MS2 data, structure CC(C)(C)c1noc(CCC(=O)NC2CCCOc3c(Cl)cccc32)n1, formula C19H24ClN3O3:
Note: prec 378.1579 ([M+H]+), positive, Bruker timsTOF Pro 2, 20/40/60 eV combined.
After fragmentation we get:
Tall, 30-100% at m/z 146.0736 / 181.0426 [C10H10ClO+].
Medium, 5-30% at m/z 117.0709 [C9H9+] / 125.0164 [C7H6Cl+] / 131.0501 [C9H7O+] / 145.0657 [C10H9O+] / 198.1247 [C9H16N3O2+] / 378.1599 [C19H25ClN3O3+].
